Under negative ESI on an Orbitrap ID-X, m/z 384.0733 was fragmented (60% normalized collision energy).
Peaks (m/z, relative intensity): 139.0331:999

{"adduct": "[M+Cl]-", "neutral_mass": "349.1031", "formula": "C15H19N5OS2", "smiles": "O=C(Nc1nc(C2CC2)cs1)NC1CCN(c2nccs2)CC1"}
